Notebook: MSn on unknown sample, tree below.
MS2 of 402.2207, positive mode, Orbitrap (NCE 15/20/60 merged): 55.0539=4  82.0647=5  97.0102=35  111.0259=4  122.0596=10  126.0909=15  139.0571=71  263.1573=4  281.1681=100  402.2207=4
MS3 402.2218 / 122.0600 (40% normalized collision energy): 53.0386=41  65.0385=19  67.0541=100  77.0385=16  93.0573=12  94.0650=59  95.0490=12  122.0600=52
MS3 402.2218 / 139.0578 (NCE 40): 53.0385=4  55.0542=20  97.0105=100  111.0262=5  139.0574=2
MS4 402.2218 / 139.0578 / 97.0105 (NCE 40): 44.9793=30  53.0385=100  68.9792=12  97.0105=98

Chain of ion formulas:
C22H32N3O2S+, minus C15H24N2OS gives C7H8NO+
C22H32N3O2S+, minus C14H21N3O2 gives C8H11S+, minus C3H6 gives C5H5S+
- Precursor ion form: [M+H]+
- Which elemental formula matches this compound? C22H31N3O2S
- Tentative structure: Cc1cc(C)c(C(=O)N2CCC(CC(=O)NC(c3cccs3)C(C)C)CC2)[nH]1
- Compound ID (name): 2-[1-(3,5-DIMETHYL-1H-PYRROLE-2-CARBONYL)PIPERIDIN-4-YL]-N-[2-METHYL-1-(THIOPHEN-2-YL)PROPYL]ACETAMIDE
